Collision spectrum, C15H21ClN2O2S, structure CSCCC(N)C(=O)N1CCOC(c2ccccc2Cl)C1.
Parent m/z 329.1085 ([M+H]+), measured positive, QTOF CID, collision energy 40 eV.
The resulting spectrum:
281.1056 (5, C14H18ClN2O2+), 253.0743 (2, C12H14ClN2O2+), 225.0798 (2, C11H14ClN2O+), 208.0541 (5), 198.0690 (100, C10H13ClNO+), 180.0583 (18, C10H11ClN+), 154.0426 (22, C8H9ClN+), 153.0351 (4), 145.0887 (5, C10H11N+), 144.0816 (11, C10H10N+), 139.0319 (5, C6H7N2S+), 130.0659 (8, C9H8N+), 125.0162 (6, C5H5N2S+), 118.0662 (5, C8H8N+), 104.0539 (18, C4H10NS+), 72.0465 (2)
